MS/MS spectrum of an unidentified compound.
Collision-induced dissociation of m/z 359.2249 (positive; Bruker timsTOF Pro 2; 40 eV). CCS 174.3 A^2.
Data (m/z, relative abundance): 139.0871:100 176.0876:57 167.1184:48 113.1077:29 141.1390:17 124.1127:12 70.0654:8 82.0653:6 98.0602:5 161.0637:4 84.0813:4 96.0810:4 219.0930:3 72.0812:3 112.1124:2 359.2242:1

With [M+H]+ as the ion type, we get M = 359.2249 - 1.0073 = 358.2176.
At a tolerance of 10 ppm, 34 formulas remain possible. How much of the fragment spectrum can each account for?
C17H28F2N4O2 -1.1 ppm, 80%
C20H27FN4O +2.0 ppm, 100%
C12H26N10O3 -3.7 ppm, 79%
C15H30N6O2S +7.1 ppm, 80%
The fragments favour C20H27FN4O (+2.0 ppm; RDBE 9).
Reading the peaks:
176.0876 C11H11FN+, loss of C9H17N3O
167.1184 C9H15N2O+, loss of C11H13FN2
141.1390 C8H17N2+, loss of C12H11FN2O
139.0871 C7H11N2O+, loss of C13H17FN2
113.1077 C6H13N2+, loss of C14H15FN2O
Candidate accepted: Cn1cc(CCNC(=O)N2CCC(N3CCCC3)C2)c2ccc(F)cc21, C20H27FN4O.
